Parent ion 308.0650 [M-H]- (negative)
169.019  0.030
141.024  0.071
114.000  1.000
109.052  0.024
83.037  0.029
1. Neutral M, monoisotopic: 309.0718
2. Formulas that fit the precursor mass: C12H15N5OS2 (+1.5 ppm), C11H11F4N3O3 (-4.5 ppm), C8H15ClF3N3O4 (+6.3 ppm); 57 CHNOPSFCl formulas within 10 ppm
3. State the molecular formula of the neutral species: C12H15N5OS2
4. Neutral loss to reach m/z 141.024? C8H9NOS
5. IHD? 8
6. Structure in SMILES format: CC(Sc1nnc(N)[nH]1)C(=O)N1CCc2sccc2C1
7. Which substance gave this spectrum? 2-[(5-amino-4H-1,2,4-triazol-3-yl)sulfanyl]-1-{4H,5H,6H,7H-thieno[3,2-c]pyridin-5-yl}propan-1-one
8. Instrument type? Bruker timsTOF Pro 2
9. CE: 40 eV
10. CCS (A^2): 171.5
